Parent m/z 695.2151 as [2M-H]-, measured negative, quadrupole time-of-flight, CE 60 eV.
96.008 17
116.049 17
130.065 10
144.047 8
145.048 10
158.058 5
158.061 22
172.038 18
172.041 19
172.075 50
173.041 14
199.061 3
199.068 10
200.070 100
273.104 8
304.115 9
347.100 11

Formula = C20H16N2O4
Precursor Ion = C40H31N4O8-
Fragments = 172.075 C11H10NO-, 172.041 C10H6NO2-, 158.061 C10H8NO-
Smiles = O=C(c1cc(-c2ccccc2)no1)N1Cc2ccccc2CC1C(=O)O
Name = 2-(3-phenyl-1,2-oxazole-5-carbonyl)-1,2,3,4-tetrahydroisoquinoline-3-carboxylic acid
